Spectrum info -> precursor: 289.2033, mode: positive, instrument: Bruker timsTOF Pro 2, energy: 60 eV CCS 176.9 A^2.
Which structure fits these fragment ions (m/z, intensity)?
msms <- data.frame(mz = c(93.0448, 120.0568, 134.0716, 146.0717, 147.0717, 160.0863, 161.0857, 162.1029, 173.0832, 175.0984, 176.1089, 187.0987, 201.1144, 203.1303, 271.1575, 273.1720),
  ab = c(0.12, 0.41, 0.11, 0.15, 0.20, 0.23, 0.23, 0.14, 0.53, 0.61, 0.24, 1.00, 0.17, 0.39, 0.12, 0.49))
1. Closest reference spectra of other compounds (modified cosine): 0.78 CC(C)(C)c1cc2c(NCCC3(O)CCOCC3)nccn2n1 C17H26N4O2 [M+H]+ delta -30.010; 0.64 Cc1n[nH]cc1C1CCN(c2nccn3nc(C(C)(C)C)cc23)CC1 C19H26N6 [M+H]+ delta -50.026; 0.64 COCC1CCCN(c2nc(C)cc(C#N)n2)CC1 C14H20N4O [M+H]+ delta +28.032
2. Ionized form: [M+H]+
3. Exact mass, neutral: 288.1950
4. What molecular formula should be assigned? C16H24N4O
5. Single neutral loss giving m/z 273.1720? CH4
6. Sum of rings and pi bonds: 7
7. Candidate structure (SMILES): CC(C)(C)c1cc2c(N3CCC(CO)CC3)nccn2n1
8. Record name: (1-{2-tert-butylpyrazolo[1,5-a]pyrazin-4-yl}piperidin-4-yl)methanol
